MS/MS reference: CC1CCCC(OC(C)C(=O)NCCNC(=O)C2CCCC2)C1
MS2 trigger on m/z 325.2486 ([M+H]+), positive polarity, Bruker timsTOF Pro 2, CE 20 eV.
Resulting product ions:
# TALL (> 30 %)
229.1552
# MEDIUM (5–30 %)
115.0870 116.0708 133.0976 325.2485
# SHORT (≤ 5 %)
97.0650 97.1015 140.1076 157.1341 211.1441 211.1811 212.1288
Collision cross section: 192.9
